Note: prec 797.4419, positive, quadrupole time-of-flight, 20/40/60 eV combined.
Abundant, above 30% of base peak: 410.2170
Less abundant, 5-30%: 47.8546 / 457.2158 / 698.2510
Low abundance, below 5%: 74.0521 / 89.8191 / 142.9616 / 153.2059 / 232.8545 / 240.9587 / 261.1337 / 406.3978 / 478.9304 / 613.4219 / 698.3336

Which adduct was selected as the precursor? [2M+Na]+
Determine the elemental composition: C20H29N5O3
